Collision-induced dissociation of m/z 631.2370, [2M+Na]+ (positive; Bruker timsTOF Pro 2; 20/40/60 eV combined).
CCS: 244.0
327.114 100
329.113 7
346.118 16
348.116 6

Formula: C16H20N2O2S
